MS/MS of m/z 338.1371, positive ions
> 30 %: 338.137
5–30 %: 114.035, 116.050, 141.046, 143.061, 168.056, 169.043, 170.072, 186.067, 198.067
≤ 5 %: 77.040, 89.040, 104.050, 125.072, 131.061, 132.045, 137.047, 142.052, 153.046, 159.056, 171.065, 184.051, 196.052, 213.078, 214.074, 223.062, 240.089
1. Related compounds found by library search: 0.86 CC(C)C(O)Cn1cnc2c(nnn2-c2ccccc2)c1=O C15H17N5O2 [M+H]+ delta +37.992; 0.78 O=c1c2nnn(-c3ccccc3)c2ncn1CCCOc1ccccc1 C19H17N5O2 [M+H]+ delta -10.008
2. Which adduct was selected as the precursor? [M+H]+
3. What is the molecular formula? C16H15N7O2
4. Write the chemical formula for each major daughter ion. 214.074 C10H8N5O+, 125.072 C6H9N2O+, 77.040 C6H5+
5. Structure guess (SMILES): CC(C)c1nc(Cn2cnc3c(nnn3-c3ccccc3)c2=O)no1
6. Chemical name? 3-phenyl-6-{[5-(propan-2-yl)-1,2,4-oxadiazol-3-yl]methyl}-3H,6H,7H-[1,2,3]triazolo[4,5-d]pyrimidin-7-one
7. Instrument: Bruker timsTOF Pro 2
8. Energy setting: 20/40/60 eV combined
9. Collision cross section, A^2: 184.4
